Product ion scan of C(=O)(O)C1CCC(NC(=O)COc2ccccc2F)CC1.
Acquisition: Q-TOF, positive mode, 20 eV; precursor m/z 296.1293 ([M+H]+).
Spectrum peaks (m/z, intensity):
mz <- c(81.0704, 109.0656, 125.0408, 127.0764, 142.0670, 170.0623, 184.0975, 250.1248, 278.1198, 296.1298)
intensity <- c(21, 13, 49, 12, 8, 100, 3, 38, 4, 83)
assignment <- c("C6H9+", NA, "C7H6FO+", "C7H11O2+", "C7H9FNO+", "C8H9FNO2+", NA, "C14H17FNO2+", "C15H17FNO3+", "C15H19FNO4+")
Ion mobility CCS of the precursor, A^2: 172.8
